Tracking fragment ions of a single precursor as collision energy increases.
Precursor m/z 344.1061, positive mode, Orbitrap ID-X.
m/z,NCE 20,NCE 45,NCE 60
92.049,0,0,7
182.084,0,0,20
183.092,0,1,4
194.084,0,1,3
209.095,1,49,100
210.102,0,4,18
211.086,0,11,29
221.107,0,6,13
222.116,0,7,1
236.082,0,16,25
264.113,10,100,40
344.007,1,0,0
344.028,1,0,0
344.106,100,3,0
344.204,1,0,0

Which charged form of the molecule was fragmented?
[M+H]+
Based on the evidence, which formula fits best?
C17H17N3O3S
Deduced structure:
CS(=O)(=O)CCC(=O)Nc1ccc(-n2cnc3ccccc32)cc1
